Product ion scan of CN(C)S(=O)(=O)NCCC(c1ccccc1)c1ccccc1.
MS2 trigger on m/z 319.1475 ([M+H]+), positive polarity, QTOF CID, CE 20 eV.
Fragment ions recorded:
dominant [over 30%]	319.1476 [C17H23N2O2S+]	137.0387
intermediate [5 to 30%]	195.1174 [C15H15+]	170.0273	167.0863 [C13H11+]	117.0702 [C9H9+]	108.0120 [C2H6NO2S+]	91.0547 [C7H7+]
